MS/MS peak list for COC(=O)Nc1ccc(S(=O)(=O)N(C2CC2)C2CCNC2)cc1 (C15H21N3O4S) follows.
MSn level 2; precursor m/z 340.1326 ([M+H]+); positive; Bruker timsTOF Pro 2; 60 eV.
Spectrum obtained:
68.050:21 70.066:21 77.039:7 79.042:17 79.054:2 80.050:6 82.066:43 83.061:3 84.081:3 90.034:6 91.042:4 94.065:10 96.081:11 97.076:15 97.089:6 107.037:11 108.081:4 122.060:7 135.032:100 165.996:5
